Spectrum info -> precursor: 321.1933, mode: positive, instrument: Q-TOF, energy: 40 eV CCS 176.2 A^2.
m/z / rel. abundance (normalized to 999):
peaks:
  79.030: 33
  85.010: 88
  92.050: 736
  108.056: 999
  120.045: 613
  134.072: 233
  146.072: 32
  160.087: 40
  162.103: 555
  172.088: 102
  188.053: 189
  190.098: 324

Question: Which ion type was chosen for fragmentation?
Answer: [M+H]+
Question: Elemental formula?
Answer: C16H24N4O3
Question: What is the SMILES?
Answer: CC(C)CC(NC(=O)C1CCN(c2cnccn2)CC1)C(=O)O
Question: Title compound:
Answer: (2R)-4-methyl-2-{[1-(pyrazin-2-yl)piperidin-4-yl]formamido}pentanoic acid
